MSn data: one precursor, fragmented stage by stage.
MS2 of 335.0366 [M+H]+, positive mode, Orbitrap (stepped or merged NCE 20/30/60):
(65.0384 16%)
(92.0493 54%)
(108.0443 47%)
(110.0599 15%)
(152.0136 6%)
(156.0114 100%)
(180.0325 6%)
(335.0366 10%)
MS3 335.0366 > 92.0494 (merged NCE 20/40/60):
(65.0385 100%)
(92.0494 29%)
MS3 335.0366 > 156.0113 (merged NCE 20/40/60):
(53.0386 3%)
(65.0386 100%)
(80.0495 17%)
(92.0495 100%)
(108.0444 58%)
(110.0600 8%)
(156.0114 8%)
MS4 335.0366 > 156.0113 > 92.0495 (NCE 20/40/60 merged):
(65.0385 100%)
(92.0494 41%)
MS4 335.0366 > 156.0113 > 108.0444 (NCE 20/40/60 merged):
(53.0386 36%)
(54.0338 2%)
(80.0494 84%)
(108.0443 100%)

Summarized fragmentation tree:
C14H12ClN4O2S+ -(C8H6ClN3O2S)-> C6H6N+
C14H12ClN4O2S+ -(C8H6ClN3)-> C6H6NO2S+ -(O2S)-> C6H6N+
C14H12ClN4O2S+ -(C8H6ClN3)-> C6H6NO2S+ -(OS)-> C6H6NO+
{"formula": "C14H11ClN4O2S", "smiles": "N(c1cnc2c(Cl)cccc2n1)S(=O)(=O)c1ccc(N)cc1", "name": "Chlorsulfaquinoxaline"}
